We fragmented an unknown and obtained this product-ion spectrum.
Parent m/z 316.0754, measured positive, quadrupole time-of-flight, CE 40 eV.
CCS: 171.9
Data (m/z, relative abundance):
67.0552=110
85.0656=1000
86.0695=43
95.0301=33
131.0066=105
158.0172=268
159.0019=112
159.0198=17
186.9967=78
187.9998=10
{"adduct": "[M+H]+", "neutral_mass": "315.0674", "precursor_ion": "C14H16ClFNO4+", "fragments": "159.0019 C7H5ClFO+; 158.0172 C7H6ClFN+; 85.0656 C5H9O+", "formula": "C14H15ClFNO4", "rdbe": "7", "groups": "carboxylic acid, amide, benzene ring, aryl fluoride, aryl chloride", "smiles": "O=C(NC(C(=O)O)c1ccc(Cl)c(F)c1)C1CCCCO1"}
